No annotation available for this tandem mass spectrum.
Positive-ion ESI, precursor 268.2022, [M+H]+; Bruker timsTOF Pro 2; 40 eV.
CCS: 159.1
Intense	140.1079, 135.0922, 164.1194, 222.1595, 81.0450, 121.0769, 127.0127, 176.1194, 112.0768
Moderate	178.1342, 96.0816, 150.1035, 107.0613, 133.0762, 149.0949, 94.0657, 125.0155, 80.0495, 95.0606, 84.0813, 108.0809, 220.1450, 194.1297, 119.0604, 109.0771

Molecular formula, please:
C14H25N3O2
Predicted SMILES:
C(C(OCC)OCC)N1CCCC(c2ccn[nH]2)C1
Molecule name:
1-(2,2-diethoxyethyl)-3-(1H-pyrazol-5-yl)piperidine
